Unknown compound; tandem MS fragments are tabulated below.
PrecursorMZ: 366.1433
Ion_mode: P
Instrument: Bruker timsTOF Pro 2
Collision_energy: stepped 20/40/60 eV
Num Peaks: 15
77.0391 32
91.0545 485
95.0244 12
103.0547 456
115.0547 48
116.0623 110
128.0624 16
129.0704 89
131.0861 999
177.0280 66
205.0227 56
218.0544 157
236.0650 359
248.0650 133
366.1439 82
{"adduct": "[M+H]+", "formula": "C18H18F3N3O2", "name": "N-methyl-N-[(1-phenylcyclopropyl)methyl]-6-(2,2,2-trifluoroethoxy)pyridazine-3-carboxamide", "smiles": "CN(CC1(c2ccccc2)CC1)C(=O)c1ccc(OCC(F)(F)F)nn1"}
